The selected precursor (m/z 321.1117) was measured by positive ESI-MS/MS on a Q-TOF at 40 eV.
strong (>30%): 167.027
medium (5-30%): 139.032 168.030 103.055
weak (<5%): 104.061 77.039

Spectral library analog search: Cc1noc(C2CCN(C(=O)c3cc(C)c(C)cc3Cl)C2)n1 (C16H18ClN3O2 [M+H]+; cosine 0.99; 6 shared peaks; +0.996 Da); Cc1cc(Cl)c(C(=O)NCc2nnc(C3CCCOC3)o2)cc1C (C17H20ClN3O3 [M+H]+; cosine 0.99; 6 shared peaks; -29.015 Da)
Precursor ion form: [M+H]+
Which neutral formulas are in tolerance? C15H17ClN4O2 (+1.3 ppm), C15H16F4O3 (+2.7 ppm), C16H12N6O2 (+7.0 ppm), C12H20F4O3S (-7.8 ppm), C10H19F3N2O4S (+8.3 ppm); 71 CHNOPSFCl formulas within 10 ppm
Write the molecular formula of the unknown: C15H17ClN4O2
Loss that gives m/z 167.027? C6H10N4O
Deduced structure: Cc1cc(Cl)c(C(=O)NC2CCOC2c2ncn[nH]2)cc1C
What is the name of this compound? 2-chloro-4,5-dimethyl-N-[(2R,3S)-2-(1H-1,2,4-triazol-5-yl)oxolan-3-yl]benzamide
